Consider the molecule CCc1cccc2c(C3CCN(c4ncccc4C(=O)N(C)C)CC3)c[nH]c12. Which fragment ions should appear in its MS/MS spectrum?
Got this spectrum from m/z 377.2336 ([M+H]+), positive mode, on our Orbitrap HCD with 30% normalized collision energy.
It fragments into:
184.1122 100 C13H14N+
161.0710 74 C9H9N2O+
210.1279 48 C15H16N+
187.0867 45 C11H11N2O+
332.1757 20 C21H22N3O+
149.0710 13 C8H9N2O+
135.0554 11 C7H7N2O+
377.2335 2 C23H29N4O+
